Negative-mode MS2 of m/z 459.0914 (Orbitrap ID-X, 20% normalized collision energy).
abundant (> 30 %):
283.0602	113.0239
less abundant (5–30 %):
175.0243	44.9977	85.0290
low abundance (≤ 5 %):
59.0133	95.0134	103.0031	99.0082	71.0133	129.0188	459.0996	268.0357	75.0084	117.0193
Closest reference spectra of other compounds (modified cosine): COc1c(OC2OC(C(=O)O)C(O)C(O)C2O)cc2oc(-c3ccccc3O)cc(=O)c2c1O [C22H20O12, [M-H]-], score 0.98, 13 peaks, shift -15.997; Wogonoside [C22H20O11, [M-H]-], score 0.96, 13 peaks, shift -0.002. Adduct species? [M-H]-. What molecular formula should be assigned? C22H20O11. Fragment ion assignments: 283.0602 C16H11O5-, 175.0243 C6H7O6-, 113.0239 C5H5O3-, 103.0031 C3H3O4-, 95.0134 C5H3O2-, 85.0290 C4H5O2-, 59.0133 C2H3O2-, 44.9977 CHO2-. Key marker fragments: 175.0243 = glucuronate minus water, 113.0239 = hexuronic-acid or hexose ring fragment, 59.0133 = acetate or sugar cross-ring ion. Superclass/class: Flavonoids / Flavonoid glycosides. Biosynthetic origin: Shikimates and Phenylpropanoids / Flavonoids. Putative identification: oroxylin A glucuronide. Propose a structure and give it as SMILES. COc1c(OC2OC(C(=O)O)C(O)C(O)C2O)cc2oc(-c3ccccc3)cc(=O)c2c1O. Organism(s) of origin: Scutellaria baicalensis, Scutellaria lateriflora, Scutellaria squarrosa and others.
